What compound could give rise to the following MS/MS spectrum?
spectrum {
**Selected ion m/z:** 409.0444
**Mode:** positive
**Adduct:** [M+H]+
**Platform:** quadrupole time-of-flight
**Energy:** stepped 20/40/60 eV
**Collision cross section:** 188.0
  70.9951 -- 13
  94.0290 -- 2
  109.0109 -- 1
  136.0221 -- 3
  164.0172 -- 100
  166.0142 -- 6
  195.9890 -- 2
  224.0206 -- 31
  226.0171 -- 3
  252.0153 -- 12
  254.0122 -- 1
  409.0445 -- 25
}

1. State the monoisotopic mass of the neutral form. 408.0369
2. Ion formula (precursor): C18H18ClN2O3S2+
3. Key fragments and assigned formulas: 224.0206 C10H10NOS2+, 164.0172 C8H6NOS+, 70.9951 C3H3S+
4. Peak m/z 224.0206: C10H10NOS2+
5. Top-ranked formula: C18H17ClN2O3S2
6. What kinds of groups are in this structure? amide, methoxy, thioether, benzene ring, furan, thiazole, aryl chloride
7. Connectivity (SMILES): COc1ccc(NC(=O)C(C)SCc2csc(-c3ccco3)n2)cc1Cl
